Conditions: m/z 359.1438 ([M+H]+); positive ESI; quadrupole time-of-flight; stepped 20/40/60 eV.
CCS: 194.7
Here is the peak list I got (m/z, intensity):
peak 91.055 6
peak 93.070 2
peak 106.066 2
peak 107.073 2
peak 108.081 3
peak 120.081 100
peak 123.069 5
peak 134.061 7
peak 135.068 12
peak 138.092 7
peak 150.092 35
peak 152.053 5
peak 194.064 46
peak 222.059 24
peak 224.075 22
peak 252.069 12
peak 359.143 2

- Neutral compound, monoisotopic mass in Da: 358.1351
- For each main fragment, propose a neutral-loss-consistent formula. 194.064 C10H12NOS+; 150.092 C9H12NO+; 120.081 C8H10N+
- Give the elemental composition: C19H22N2O3S
- Sum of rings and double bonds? 10
- Proposed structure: c1cc(NC(=O)CSCC(=O)Nc2cc(C)ccc2OC)ccc1C
